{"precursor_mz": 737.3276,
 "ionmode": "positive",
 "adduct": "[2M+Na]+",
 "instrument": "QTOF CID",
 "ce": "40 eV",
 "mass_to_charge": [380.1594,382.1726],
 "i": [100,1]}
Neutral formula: C19H23N3O4. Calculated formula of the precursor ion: C38H46N6NaO8+.
